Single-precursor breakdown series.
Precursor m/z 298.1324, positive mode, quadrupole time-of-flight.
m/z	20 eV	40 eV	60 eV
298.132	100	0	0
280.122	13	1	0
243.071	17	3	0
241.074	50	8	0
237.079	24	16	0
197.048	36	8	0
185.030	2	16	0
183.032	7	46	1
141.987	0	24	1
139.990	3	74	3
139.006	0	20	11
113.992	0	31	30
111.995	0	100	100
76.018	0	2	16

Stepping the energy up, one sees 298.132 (C14H21ClN3O2+) lose its lead to 111.995 (C5H3ClN+).
1. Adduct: [M+H]+
2. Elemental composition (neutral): C14H20ClN3O2
3. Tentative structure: CC1CN(C(=O)c2ccc(Cl)cn2)CC(C)N1CCO
